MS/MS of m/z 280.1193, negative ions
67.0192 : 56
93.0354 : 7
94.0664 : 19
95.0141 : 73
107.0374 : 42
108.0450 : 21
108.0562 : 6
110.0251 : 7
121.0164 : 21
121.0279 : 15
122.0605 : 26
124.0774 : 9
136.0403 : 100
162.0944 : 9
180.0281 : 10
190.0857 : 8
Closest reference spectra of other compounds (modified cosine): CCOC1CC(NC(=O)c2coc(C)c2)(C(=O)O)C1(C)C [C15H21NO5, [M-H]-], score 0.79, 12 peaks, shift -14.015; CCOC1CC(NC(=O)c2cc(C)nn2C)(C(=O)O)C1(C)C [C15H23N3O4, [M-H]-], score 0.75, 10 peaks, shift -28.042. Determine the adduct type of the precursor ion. [M-H]-. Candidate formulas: C14H19NO5 (+0.9 ppm), C12H21F2NO2S (+1.7 ppm), C9H20ClN5O3 (+3.9 ppm), C12H16FN5O2 (-7.9 ppm), C18H19NS (+9.8 ppm); 16 CHNOPSFCl formulas within 10 ppm. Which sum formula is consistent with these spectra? C14H19NO5. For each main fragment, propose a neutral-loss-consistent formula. 136.0403 C7H6NO2-, 122.0605 C7H8NO-, 107.0374 C6H5NO-, 95.0141 C5H3O2-, 67.0192 C4H3O-. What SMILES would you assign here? CCOC1CC(NC(=O)c2ccco2)(C(=O)O)C1(C)C. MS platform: Bruker timsTOF Pro 2. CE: 40 eV. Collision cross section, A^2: 169.7.
